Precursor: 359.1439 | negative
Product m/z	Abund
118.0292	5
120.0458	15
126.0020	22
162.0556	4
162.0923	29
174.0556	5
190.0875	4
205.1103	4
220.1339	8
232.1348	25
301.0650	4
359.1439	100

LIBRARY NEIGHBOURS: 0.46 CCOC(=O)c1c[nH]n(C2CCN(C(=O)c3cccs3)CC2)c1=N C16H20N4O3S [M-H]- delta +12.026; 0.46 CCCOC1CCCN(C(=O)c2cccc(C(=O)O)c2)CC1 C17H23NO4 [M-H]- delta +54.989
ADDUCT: [M-H]-
FORMULA: C19H24N2O3S
GROUPS: amide, methoxy, benzene ring, thiophene
SMILES: COc1ccc(C(NC(=O)CCNC(=O)c2ccsc2)C(C)C)cc1
INSTRUMENT: Bruker timsTOF Pro 2
COLLISION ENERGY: stepped 20/40/60 eV
CCS: 188.4
